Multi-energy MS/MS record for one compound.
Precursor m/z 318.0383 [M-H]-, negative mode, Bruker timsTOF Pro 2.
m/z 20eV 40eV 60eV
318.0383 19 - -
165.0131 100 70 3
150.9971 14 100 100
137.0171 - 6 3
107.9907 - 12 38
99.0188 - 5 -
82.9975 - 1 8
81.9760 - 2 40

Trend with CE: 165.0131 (C7H5N2OS-) dominant early, 150.9971 (C6H3N2OS-) dominant late.
{"fragments": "165.0131 C7H5N2OS-, 150.9971 C6H3N2OS-", "formula": "C14H13N3O2S2", "smiles": "O=C(Cn1cnc2ccsc2c1=O)NCCc1cccs1", "name": "2-{4-oxo-3H,4H-thieno[3,2-d]pyrimidin-3-yl}-N-[2-(thiophen-2-yl)ethyl]acetamide"}
